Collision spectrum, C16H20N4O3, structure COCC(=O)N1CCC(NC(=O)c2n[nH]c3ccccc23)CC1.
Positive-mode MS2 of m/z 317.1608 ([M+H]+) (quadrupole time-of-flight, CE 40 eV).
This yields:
mzs = [156.1022,145.0400,128.1075,102.0551,98.0968,96.0810,84.0810,82.0651]
intensities = [10,100,9,9,19,21,8,7]
ann = ["C8H14NO2+","C8H5N2O+","C7H14NO+","C4H8NO2+","C6H12N+","C6H10N+","C5H10N+","C5H8N+"]
